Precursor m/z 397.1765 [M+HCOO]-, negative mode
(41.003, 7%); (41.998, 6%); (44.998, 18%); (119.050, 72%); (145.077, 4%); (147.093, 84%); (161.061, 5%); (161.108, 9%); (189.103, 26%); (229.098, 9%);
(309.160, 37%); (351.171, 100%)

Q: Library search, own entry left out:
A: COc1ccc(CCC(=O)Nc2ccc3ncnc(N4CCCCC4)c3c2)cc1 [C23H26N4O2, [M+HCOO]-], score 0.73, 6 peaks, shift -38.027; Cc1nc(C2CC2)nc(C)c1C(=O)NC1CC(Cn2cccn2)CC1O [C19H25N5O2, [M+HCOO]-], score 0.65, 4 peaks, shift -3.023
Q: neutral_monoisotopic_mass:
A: 352.1787
Q: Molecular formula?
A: C21H24N2O3
Q: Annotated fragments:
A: 351.171 C21H23N2O3-, 309.160 C19H21N2O2-, 229.098 C13H13N2O2-, 189.103 C11H13N2O-, 161.108 C10H13N2-, 147.093 C9H11N2-, 119.050 C8H7O-, 41.003 C2HO-
Q: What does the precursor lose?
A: CH2O2 (formic acid from the adduct) to 351.171
Q: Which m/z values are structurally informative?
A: 41.998 = cyanate
Q: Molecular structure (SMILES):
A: COc1ccc(CCC(=O)Nc2ccc3c(c2)N(C(C)=O)CCC3)cc1
Q: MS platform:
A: Orbitrap ID-X, MSn scans merged into one pseudo-MS2
Q: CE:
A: NCE 15/20/40/60 merged
